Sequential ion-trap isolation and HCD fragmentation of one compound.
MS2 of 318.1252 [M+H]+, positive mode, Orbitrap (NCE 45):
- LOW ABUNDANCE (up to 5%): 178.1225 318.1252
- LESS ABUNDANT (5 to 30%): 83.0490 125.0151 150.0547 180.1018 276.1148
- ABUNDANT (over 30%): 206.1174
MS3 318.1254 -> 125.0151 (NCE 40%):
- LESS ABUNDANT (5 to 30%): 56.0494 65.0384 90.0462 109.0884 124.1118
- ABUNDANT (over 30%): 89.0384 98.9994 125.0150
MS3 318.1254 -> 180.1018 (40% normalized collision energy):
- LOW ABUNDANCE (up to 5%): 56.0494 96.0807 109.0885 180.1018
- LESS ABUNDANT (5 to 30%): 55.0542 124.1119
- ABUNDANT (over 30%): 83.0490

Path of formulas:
C18H21ClNO2+ -(C11H15NO2)-> C7H6Cl+
C18H21ClNO2+ -(C8H7Cl)-> C10H14NO2+
{"formula": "C18H20ClNO2", "smiles": "c1cc(C2CC(=O)N(C)C3=C2C(=O)CC(C)(C)C3)ccc1Cl"}
